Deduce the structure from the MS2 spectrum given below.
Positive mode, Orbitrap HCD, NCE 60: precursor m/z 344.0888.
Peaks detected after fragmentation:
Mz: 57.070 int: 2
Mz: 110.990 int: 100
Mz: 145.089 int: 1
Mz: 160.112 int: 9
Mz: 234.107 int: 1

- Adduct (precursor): [M+H]+
- Suggest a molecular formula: C17H17N3OS2
- What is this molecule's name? N-[5-(4-tert-butylphenyl)-1,3,4-thiadiazol-2-yl]thiophene-2-carboxamide
- Give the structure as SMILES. CC(C)(C)c1ccc(-c2nnc(NC(=O)c3cccs3)s2)cc1
